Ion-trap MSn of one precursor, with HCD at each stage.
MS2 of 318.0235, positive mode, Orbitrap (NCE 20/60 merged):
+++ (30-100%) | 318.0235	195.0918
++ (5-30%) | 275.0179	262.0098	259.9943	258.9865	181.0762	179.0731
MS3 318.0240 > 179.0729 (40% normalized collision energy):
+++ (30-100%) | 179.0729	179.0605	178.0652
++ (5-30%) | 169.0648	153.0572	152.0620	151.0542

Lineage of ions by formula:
C14H13BrN3O+ -(CH4BrN2O)-> C13H9N+
What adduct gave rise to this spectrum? [M+H]+. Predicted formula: C14H12BrN3O. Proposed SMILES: Nc1ncc(Br)cc1-c1ccc2c(c1)CCNC2=O.
